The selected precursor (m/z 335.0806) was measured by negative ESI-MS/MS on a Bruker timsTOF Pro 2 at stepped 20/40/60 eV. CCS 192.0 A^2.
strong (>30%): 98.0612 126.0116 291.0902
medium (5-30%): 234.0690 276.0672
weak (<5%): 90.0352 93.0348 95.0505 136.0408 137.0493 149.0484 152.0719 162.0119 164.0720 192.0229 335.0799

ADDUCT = [M-H]-
NEUTRAL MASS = 336.0877
PRECURSOR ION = C16H16ClN2O4-
FRAGMENTS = 291.0902 C15H16ClN2O2-, 276.0672 C14H13ClN2O2-, 192.0229 C10H7ClNO-, 164.0720 C9H10NO2-, 152.0719 C8H10NO2-, 136.0408 C7H6NO2-, 126.0116 C6H5ClN-, 98.0612 C5H8NO-
NEUTRAL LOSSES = CO2 (carbon dioxide) to 291.0902
FORMULA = C16H17ClN2O4
RDBE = 9
GROUPS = carboxylic acid; amide; lactam; benzene ring; aryl chloride
SMILES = OC(=O)C1(C(=O)N(C)C2CCN(c3ccccc3Cl)C2=O)CC1
